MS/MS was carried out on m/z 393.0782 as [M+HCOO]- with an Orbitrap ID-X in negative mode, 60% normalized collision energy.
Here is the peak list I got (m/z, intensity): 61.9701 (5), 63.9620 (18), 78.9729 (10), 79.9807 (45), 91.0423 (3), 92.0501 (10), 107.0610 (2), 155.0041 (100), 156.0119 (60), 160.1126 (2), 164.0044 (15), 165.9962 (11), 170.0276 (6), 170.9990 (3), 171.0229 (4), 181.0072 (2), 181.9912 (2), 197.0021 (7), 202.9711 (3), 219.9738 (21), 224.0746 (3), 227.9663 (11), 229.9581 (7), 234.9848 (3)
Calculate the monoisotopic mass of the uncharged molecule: 348.0814. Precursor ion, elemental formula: C14H21N2O7S2-. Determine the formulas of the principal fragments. 156.0119 C6H6NO2S-, 155.0041 C6H5NO2S-, 79.9807 H2NO2S-. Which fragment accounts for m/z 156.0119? C6H6NO2S-. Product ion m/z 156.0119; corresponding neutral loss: C8H15NO5S. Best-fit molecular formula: C13H20N2O5S2. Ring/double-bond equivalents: 5. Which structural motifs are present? methoxy, sulfonamide, benzene ring. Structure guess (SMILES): COC1CC(NS(=O)(=O)c2cccc(S(N)(=O)=O)c2)C1(C)C.
